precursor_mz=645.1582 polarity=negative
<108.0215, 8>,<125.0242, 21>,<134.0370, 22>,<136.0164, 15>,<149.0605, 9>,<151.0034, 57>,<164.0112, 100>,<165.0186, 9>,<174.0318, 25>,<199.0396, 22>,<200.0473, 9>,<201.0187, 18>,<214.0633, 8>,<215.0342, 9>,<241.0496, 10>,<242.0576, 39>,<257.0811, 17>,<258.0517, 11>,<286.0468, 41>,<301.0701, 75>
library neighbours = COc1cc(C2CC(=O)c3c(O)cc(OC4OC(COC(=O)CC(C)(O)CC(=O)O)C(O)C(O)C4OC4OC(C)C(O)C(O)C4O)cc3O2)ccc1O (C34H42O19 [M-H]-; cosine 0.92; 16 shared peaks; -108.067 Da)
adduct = [M+Cl]-
formula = C28H34O15
class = Flavonoids / Flavonoid glycosides
smiles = COc1ccc(C2CC(=O)c3c(O)cc(OC4OC(COC5OC(C)C(O)C(O)C5O)C(O)C(O)C4O)cc3O2)cc1O
name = hesperidin
main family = Rutaceae
instrument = Orbitrap ID-X
collision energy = NCE 60
